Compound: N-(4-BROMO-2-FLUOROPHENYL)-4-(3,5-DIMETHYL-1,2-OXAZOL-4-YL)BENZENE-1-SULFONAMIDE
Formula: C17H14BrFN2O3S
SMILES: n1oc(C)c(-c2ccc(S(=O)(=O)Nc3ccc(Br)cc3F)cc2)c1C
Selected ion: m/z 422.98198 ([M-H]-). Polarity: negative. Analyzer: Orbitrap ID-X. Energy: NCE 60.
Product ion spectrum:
               mz RelativeIntensity             label
         78.91874               100               Br-
        119.05032                 6
        129.05852                 3            C9H7N-
        130.06629                 9            C9H8N-
        145.05348                 2
        171.06925                15          C11H9NO-
        172.07701                11         C11H10NO-
        174.05625                 6
        186.94410                21
        187.95196                29         C6H4BrFN-
        264.07123                 5
        343.99795                 4
